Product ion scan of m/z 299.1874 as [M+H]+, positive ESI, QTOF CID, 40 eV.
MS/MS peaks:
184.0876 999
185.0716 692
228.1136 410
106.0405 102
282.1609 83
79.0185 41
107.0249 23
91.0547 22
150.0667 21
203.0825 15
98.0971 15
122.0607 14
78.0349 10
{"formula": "C17H22N4O", "smiles": "CC1(C)CN(C(=O)c2cc(Cc3ccccc3)n[nH]2)CCN1", "name": "1-(3-benzyl-1H-pyrazole-5-carbonyl)-3,3-dimethylpiperazine"}
